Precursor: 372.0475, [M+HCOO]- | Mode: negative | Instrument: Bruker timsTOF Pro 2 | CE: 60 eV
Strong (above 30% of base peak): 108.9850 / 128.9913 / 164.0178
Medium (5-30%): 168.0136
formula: C15H15ClFNO2S
groups: sulfone, aniline nitrogen, benzene ring, aryl fluoride, aryl chloride
smiles: Cc1ccc(NCc2ccc(Cl)c(F)c2)cc1S(C)(=O)=O
name: N-[(4-chloro-3-fluorophenyl)methyl]-3-methanesulfonyl-4-methylaniline
